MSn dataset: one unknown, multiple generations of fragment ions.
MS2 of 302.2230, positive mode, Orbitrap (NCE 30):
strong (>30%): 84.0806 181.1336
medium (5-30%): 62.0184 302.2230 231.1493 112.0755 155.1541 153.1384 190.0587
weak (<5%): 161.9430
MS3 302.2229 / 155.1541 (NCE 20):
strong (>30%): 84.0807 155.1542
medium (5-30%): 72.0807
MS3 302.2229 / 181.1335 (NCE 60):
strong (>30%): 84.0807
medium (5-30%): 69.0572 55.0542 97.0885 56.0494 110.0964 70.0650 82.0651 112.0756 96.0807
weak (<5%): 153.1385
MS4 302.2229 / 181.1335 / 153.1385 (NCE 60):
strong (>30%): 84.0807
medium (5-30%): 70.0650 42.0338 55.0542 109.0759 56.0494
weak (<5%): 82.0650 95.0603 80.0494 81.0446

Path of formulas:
C18H28N3O+, minus C9H9NO gives C9H19N2+
C18H28N3O+, minus C8H11N gives C10H17N2O+, minus CO gives C9H17N2+
Q: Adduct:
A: [M+H]+
Q: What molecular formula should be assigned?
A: C18H27N3O
Q: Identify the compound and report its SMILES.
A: Cc1ccc(C)c(NC(=O)N2CCCC(N3CCCC3)C2)c1
